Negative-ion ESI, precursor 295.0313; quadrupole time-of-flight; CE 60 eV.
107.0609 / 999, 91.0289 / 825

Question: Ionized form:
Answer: [M-H]-
Question: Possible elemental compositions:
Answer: C13H13ClN2O2S (-0.2 ppm), C12H13N2O3PS (+0.4 ppm), C18H10ClFO (-6.2 ppm), C10H13FO7S (+6.7 ppm); 70 CHNOPSFCl formulas within 10 ppm
Question: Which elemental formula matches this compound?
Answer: C13H13ClN2O2S
Question: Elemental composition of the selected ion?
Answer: C13H12ClN2O2S-
Question: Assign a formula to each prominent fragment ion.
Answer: 107.0609 C6H7N2-; 91.0289 C5H3N2-
Question: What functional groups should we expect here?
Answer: sulfonamide, benzene ring, pyridine, aryl chloride
Question: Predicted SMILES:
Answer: Cc1cccc(NS(=O)(=O)c2ccc(Cl)c(C)c2)n1
